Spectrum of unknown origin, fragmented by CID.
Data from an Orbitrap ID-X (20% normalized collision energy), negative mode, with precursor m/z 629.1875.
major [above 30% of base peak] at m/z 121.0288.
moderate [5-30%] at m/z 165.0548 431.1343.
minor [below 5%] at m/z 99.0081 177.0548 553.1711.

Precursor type [M+HCOO]-; M(neutral) = 629.1875 - 44.9982 = 584.1893 Da.
Entry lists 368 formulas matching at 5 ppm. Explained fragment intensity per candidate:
C30H32O12 -0.1 ppm, 100%
C26H28F4N4O7 -0.2 ppm, 100%
C24H25FN10O7 +0.2 ppm, 100%
Rather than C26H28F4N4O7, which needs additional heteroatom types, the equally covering C30H32O12 is selected (-0.1 ppm, RDBE 15).
Interpretation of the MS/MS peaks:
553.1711 C29H29O11-, loss of C2H4O3
431.1343 C22H23O9-, loss of C9H10O5
165.0548 C9H9O3-, loss of C22H24O11
121.0288 C7H5O2-, loss of C24H28O12
How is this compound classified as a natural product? Terpenoids / Monoterpenoids
The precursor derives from Benzoylpaeoniflorin (C30H32O12), SMILES CC12CC3(O)OC(O1)C1(COC(=O)c4ccccc4)C3CC21OC1OC(COC(=O)c2ccccc2)C(O)C(O)C1O.
